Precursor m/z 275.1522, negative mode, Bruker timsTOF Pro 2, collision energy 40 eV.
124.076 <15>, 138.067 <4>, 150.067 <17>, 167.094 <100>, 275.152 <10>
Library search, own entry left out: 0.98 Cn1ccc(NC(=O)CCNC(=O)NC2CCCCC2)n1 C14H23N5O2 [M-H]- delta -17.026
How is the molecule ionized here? [M-H]-
Neutral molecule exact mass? 276.1586
Which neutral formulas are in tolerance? C11H21FN4O3 (-1.1 ppm), C14H20N4O2 (+3.1 ppm), C14H28OS2 (+4.8 ppm), C13H24O6 (+7.9 ppm), C11H24N4O2S (-9.1 ppm); 9 CHNOPSFCl formulas within 10 ppm
Formula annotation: C14H20N4O2
Fragmentation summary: 167.094 C7H11N4O-, 150.067 C7H8N3O-, 138.067 C6H8N3O-, 124.076 C7H10NO-
Annotation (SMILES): O=C(C1CC2CC2C1)N1CCC(c2nc(=O)[nH][nH]2)CC1
Title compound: 5-{1-[(1R,3r,5S)-bicyclo[3.1.0]hexane-3-carbonyl]piperidin-4-yl}-2,3-dihydro-1H-1,2,4-triazol-3-one
